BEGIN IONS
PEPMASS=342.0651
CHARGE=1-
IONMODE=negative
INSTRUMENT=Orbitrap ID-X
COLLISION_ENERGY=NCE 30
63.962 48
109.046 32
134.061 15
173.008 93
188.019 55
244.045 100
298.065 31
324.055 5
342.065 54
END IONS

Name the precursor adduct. [M-H]-. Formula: C15H18FNO3S2. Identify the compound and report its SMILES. c1(F)cccc(CS(=O)(=O)NCC(C)(O)Cc2ccsc2)c1.
